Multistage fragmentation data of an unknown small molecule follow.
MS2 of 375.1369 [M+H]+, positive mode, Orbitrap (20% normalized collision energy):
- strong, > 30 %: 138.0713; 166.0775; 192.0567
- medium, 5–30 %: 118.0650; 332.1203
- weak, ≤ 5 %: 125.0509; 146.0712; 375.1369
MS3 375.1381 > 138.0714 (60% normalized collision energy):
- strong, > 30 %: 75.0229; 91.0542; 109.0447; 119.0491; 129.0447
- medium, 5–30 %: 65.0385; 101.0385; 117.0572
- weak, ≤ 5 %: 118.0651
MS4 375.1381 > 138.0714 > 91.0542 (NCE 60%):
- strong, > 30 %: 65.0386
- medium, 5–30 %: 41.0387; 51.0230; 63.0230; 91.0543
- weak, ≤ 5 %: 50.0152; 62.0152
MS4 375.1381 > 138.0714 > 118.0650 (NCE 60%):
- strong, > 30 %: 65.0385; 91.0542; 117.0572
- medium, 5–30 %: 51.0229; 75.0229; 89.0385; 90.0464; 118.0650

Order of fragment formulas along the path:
C17H17F2N6O2+ -(C9H8FN5O2)-> C8H9FN+ -(CH2FN)-> C7H7+
C17H17F2N6O2+ -(C9H8FN5O2)-> C8H9FN+ -(FH)-> C8H8N+
- What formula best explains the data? C17H16F2N6O2
- Output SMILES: Cc1nnnn1-c1cc(NC(=O)NCC(O)c2ccc(F)cc2)ccc1F
